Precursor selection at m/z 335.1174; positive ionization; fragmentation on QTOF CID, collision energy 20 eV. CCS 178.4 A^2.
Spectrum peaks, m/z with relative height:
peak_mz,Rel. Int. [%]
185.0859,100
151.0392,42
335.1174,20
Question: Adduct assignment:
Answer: [M+H]+
Question: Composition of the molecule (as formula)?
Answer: C15H18N4O3S
Question: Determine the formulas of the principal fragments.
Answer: 185.0859 C7H13N4S+; 151.0392 C8H7O3+
Question: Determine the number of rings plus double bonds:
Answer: 9
Question: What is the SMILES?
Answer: COc1cccc(C(=O)N2CCN(c3nnc(C)s3)CC2)c1O
